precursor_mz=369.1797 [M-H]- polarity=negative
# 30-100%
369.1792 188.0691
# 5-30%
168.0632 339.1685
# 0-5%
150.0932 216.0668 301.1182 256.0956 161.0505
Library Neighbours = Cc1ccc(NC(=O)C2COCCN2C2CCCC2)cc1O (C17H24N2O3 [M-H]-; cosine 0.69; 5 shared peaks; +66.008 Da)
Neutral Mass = 370.1868
Candidate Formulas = C19H25F3N2O2 (+0.4 ppm), C14H28F2N4O3S (+5.3 ppm), C15H30O10 (+8.3 ppm); 60 CHNOPSFCl formulas within 10 ppm
Formula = C19H25F3N2O2
Precursor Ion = C19H24F3N2O2-
Fragments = 339.1685 C18H22F3N2O-; 188.0691 C9H9F3N-; 168.0632 C9H8F2N-
Neutral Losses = CH2O (formaldehyde) to 339.1685
Smiles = O=C(Nc1cccc(CCC(F)(F)F)c1)C1COCCN1C1CCCC1
Instrument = Bruker timsTOF Pro 2
Collision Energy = 40 eV
Ccs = 202.1
